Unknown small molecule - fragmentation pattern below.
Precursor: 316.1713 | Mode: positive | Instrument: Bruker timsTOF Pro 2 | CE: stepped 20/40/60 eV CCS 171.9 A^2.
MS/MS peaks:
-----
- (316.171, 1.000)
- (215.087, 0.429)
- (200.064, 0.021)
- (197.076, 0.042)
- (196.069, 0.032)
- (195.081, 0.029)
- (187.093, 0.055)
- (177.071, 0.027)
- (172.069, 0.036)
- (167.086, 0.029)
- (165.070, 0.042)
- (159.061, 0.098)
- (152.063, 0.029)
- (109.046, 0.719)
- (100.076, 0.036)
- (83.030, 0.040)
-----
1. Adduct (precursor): [M+H]+
2. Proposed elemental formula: C19H22FNO2
3. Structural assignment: OCC1CCCN1Cc1cccc(OCc2ccccc2F)c1
